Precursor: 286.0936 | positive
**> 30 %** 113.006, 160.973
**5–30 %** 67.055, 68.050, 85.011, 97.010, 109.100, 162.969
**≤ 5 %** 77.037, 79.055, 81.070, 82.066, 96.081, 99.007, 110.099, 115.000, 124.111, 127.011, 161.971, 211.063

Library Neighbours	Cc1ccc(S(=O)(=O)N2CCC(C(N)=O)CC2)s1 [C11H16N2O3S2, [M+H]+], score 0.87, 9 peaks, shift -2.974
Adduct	[M+H-H2O]+
Neutral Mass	303.0963
Formula	C13H21NO3S2
Smiles	C1CCCCC1(CO)CNS(=O)(=O)c1ccc(C)s1
Instrument	Bruker timsTOF Pro 2
Collision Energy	40 eV
Ccs	158.7
